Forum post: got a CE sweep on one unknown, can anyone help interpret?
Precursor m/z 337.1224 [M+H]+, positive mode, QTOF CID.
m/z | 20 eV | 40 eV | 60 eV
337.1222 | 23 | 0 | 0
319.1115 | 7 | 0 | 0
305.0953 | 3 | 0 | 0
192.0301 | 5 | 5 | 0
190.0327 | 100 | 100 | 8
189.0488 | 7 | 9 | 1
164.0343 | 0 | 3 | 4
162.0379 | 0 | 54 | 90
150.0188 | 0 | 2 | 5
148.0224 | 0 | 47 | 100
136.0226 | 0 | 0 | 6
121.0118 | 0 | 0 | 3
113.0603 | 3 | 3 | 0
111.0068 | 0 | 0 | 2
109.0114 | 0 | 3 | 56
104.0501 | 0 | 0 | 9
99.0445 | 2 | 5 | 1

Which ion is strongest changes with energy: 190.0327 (C10H8NOS+) at the low end, 148.0224 (C8H6NS+) at the high end.
fragments: 190.0327 C10H8NOS+, 162.0379 C9H8NS+, 148.0224 C8H6NS+
formula: C16H20N2O4S
smiles: COCC(C)(CC(=O)O)NC(=O)CCc1nc2ccccc2s1
